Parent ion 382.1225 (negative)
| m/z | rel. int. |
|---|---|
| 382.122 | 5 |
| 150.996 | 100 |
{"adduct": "[M-H]-", "neutral_mass": "383.1304", "formula": "C20H21N3O3S", "smiles": "C1CC(C(=O)NCCn2cnc3ccsc3c2=O)(c2ccccc2)CCO1", "instrument": "Orbitrap ID-X", "collision_energy": "NCE 20%"}
